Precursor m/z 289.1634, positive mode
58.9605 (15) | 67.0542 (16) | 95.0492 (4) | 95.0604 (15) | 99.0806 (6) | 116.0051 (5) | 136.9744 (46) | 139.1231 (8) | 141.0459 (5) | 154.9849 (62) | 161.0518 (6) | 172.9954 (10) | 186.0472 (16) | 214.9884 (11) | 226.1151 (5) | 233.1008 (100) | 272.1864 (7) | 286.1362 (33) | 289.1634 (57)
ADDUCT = [M+Na]+
NEUTRAL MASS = 266.1743
FORMULA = C13H22N4O2
GROUPS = amide
SMILES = CC(C)(C)n1cc(C(=O)NCC2CCCCO2)nn1
INSTRUMENT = Orbitrap ID-X
COLLISION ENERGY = NCE 30%
